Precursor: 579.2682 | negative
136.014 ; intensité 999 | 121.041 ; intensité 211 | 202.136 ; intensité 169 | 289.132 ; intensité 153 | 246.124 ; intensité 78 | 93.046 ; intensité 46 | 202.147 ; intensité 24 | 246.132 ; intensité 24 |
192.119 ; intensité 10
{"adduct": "[2M-H]-", "formula": "C14H18N4O3", "fragments": "289.132 C14H17N4O3-, 136.014 C5H2N3O2-, 121.041 C6H5N2O-", "name": "3-(5-cyano-2,4-dioxo-1,2,3,4-tetrahydropyrimidin-1-yl)-N-cyclohexylpropanamide", "smiles": "c1(C#N)cn(CCC(=O)NC2CCCCC2)c(=O)[nH]c1=O", "instrument": "Bruker timsTOF Pro 2", "collision_energy": "60 eV", "ccs": "224.8"}
